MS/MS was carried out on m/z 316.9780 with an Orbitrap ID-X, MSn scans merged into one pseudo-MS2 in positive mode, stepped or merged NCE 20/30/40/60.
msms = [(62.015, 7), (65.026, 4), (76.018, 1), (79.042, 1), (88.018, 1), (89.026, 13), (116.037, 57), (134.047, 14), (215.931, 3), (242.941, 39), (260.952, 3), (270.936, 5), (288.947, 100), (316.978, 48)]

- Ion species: [M+H]+
- Neutral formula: C10H9IN2O2
- What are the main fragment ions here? 288.947 C8H6IN2O2+; 270.936 C8H4IN2O+; 242.941 C7H4IN2+; 134.047 C7H6N2O+; 116.037 C7H4N2+
- Losses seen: C2H4 (ethylene) to 288.947; C2H6O (ethanol) to 270.936
- Which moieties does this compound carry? ester; pyridine; imidazole
- Molecular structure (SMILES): CCOC(=O)c1cccn2c(I)cnc12
